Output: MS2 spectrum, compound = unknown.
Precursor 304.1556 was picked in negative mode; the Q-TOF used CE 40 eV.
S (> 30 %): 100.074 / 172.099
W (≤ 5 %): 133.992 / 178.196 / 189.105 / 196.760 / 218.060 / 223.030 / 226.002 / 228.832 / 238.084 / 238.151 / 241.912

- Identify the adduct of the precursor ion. [M-H]-
- Formula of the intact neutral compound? C17H23NO4
- Connectivity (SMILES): Cc1ccc(CC(=O)N(CCC(=O)O)C2CCOCC2)cc1
